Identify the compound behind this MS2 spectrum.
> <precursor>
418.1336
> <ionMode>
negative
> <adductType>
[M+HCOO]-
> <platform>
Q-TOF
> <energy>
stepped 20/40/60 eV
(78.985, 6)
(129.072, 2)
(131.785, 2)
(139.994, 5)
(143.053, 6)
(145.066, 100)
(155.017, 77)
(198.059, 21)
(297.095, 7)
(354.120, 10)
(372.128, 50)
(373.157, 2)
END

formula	C20H23NO4S
smiles	CN(Cc1ccc(S(C)(=O)=O)cc1)C(=O)C1(O)CCc2ccccc2C1
